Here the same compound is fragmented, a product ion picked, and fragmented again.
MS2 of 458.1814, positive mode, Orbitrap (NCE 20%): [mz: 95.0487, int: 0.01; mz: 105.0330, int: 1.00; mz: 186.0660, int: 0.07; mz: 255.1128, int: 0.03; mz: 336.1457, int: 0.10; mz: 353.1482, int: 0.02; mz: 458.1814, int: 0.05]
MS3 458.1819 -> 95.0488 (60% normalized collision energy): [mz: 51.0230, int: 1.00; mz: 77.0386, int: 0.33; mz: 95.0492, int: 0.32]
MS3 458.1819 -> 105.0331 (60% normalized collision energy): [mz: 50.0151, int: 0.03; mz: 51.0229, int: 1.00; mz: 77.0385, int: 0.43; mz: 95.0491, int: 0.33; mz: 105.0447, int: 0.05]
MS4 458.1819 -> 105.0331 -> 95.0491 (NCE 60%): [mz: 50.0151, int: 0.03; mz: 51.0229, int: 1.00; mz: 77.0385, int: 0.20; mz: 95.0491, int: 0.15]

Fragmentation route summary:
C25H24N5O4+ -(C18H19N5O3)-> C7H5O+
{"adduct": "[M+H]+", "formula": "C25H23N5O4", "smiles": "COc1cc(NC(=O)c2nn(-c3ccccc3)nc2C)c(OC)cc1NC(=O)c1ccccc1"}
